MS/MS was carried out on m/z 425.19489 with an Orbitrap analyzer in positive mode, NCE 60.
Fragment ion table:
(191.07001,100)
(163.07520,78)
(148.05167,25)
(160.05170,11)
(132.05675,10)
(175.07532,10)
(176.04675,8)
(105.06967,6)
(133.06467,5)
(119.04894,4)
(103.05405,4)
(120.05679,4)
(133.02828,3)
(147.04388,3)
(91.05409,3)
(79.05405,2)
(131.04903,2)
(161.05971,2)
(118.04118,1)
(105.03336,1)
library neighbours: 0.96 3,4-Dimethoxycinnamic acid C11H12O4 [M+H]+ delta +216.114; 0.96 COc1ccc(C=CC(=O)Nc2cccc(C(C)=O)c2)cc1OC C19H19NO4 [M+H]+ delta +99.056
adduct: [M+H]+
formula: C25H28O6
name: FLLL31
smiles: COc1ccc(C=CC(=O)C(C)(C)C(=O)C=Cc2ccc(OC)c(OC)c2)cc1OC
